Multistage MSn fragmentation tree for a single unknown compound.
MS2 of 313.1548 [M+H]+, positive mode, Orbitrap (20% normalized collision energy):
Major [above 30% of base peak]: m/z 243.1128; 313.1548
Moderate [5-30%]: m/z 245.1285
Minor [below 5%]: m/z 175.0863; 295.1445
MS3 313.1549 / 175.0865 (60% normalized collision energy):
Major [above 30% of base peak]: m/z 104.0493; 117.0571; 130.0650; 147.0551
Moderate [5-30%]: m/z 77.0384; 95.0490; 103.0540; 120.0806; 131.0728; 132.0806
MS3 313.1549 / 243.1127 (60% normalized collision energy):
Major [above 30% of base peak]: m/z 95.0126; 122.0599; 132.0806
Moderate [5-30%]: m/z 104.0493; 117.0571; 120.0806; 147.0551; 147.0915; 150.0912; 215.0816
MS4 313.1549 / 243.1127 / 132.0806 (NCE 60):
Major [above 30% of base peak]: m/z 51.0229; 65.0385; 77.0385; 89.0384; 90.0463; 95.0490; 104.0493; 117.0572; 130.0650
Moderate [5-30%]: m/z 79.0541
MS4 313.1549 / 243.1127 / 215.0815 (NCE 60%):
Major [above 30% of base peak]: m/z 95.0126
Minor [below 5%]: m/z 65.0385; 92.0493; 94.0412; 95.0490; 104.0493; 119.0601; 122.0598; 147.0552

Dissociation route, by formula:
C18H21N2O3+, minus C8H10O2 gives C10H11N2O+
C18H21N2O3+, minus C4H6O gives C14H15N2O2+, minus C5H5NO2 gives C9H10N+
C18H21N2O3+, minus C4H6O gives C14H15N2O2+, minus C2H4 gives C12H11N2O2+
Based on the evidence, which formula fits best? C18H20N2O3. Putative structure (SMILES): CC(C)C(=O)N1CCCc2ccc(NC(=O)c3ccco3)cc21.
